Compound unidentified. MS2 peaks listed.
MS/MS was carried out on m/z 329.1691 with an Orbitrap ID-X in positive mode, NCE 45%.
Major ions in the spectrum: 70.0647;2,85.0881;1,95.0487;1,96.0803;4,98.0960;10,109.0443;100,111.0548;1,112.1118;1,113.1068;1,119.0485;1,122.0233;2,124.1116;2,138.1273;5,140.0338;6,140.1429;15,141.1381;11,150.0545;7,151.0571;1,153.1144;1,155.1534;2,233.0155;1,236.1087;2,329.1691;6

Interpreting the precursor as [M+H]+ gives M = 329.1691 - 1.0073, i.e. 328.1618 Da.
21 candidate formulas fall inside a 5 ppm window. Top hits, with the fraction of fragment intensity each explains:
C16H25FN2O2S -0.8 ppm, 95%
C14H19F3N6 -1.5 ppm, 87%
C24H21F -2.8 ppm, 56%
C18H26ClFO2 +3.9 ppm, 58%
C17H26FO3P +4.5 ppm, 58%
Best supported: C16H25FN2O2S, mass error -0.8 ppm, RDBE 5.
Fragment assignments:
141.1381 C8H17N2+, loss of C8H9FO2S
140.1429 C9H18N+, loss of C7H8FNO2S
138.1273 C9H16N+, loss of C7H10FNO2S
109.0443 C7H6F+, loss of C9H20N2O2S; fluorobenzyl
98.0960 C6H12N+, loss of C10H14FNO2S
Best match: CC(C)N1CCC(CNS(=O)(=O)Cc2ccc(F)cc2)CC1 [C16H25FN2O2S]
